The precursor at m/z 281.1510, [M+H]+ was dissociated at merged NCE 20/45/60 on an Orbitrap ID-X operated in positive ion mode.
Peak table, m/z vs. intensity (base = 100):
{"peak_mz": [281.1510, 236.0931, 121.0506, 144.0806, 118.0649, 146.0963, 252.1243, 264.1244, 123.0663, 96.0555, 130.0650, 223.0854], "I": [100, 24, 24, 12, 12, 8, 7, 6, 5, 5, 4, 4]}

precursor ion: C15H17N6+
fragments: 236.0931 C13H10N5+; 144.0806 C10H10N+; 121.0506 C5H5N4+
formula: C15H16N6
smiles: c1nc(N2CC(CCN)c3ccccc32)c2cn[nH]c2n1
